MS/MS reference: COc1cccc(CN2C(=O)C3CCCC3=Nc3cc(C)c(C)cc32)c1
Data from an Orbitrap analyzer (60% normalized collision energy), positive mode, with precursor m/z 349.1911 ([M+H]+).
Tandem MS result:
{"productMz": [65.038, 91.054, 95.049, 105.044, 106.041, 121.064],
 "intensity": [2, 32, 6, 2, 2, 100],
 "label": ["C5H5+", "C7H7+", "C6H7O+", "C6H5N2+", "C7H6O+", "C8H9O+"]}
